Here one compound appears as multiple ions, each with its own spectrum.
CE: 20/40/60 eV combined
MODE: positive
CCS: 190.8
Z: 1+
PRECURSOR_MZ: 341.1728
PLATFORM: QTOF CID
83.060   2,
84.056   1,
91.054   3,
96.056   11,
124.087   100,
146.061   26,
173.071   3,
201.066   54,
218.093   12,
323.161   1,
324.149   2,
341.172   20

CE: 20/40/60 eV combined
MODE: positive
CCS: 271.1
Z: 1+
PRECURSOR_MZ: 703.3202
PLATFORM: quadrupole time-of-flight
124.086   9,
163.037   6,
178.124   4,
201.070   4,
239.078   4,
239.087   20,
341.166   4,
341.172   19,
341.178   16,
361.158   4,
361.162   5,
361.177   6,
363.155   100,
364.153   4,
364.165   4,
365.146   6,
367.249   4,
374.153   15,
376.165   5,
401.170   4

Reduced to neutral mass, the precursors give 340.1655 from 341.1728 as [M+H]+, 340.1655 from 703.3202 as [2M+Na]+.
Question: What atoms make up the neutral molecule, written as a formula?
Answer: C17H20N6O2
Question: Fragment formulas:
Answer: from the [2M+Na]+ precursor, 363.155 C17H20N6NaO2+, 124.086 C6H10N3+
Question: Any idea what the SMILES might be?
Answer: CCC(NC(=O)c1cc(-c2ccc(OC)cc2)n[nH]1)c1nc(C)n[nH]1
